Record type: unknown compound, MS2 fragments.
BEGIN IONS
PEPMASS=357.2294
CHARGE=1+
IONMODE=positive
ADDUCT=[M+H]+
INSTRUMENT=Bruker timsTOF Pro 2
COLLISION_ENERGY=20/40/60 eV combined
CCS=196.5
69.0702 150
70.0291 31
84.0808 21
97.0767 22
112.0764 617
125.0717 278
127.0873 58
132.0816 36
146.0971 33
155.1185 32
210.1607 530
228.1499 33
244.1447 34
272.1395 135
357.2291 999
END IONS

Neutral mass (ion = [M+H]+): 357.2294 - 1.0073 = 356.2221 Da.
Note: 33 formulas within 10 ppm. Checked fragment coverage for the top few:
C17H29FN4O3 -0.7 ppm, 90%
C20H28N4O2 +2.5 ppm, 100%
C13H25FN10O +6.8 ppm, 100%
Rather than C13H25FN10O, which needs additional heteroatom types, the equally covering C20H28N4O2 is selected (+2.5 ppm, RDBE 9).
Proposed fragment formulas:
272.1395 C15H18N3O2+, loss of piperidine (C5H11N)
244.1447 C14H18N3O+, loss of C6H11NO
228.1499 C14H18N3+, loss of C6H11NO2
210.1607 C11H20N3O+, loss of C9H9NO
132.0816 C9H10N+, loss of C11H19N3O2
127.0873 C6H11N2O+, loss of C14H18N2O
125.0717 C6H9N2O+, loss of C14H20N2O
112.0764 C6H10NO+, loss of C14H19N3O
69.0702 C5H9+, loss of C15H20N4O2
Putative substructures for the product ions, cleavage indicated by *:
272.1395 *C(=O)N1CCN(CC(=O)N2CCc3ccccc32)CC1
244.1447 *N1CCN(CC(=O)N2CCc3ccccc32)CC1
210.1607 *CN1CCN(C(=O)N2CCCCC2)CC1
112.0764 *C(=O)N1CCCCC1
The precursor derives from 1-(2,3-dihydro-1H-indol-1-yl)-2-[4-(piperidine-1-carbonyl)piperazin-1-yl]ethan-1-one (C20H28N4O2), SMILES O=C(N1CCCCC1)N1CCN(CC(=O)N2CCc3ccccc32)CC1.
